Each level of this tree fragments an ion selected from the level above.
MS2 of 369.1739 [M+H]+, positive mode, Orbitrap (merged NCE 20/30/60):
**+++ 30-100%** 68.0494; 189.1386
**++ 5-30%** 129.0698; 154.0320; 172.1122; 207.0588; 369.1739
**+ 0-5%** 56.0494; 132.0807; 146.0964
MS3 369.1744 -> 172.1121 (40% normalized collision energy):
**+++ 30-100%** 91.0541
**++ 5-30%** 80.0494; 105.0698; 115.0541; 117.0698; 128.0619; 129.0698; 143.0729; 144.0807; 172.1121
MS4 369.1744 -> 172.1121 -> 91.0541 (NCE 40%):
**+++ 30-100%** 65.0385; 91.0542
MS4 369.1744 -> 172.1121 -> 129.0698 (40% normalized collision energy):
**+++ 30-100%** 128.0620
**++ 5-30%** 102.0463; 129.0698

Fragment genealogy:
C20H25N4OS+ -(C8H11N3OS)-> C12H14N+ -(C5H7N)-> C7H7+
C20H25N4OS+ -(C8H11N3OS)-> C12H14N+ -(C2H5N)-> C10H9+
Formula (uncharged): C20H24N4OS. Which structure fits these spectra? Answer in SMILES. Cc1sc2nc(C(C)N3CC(N)C(c4ccccc4)C3)[nH]c(=O)c2c1C.
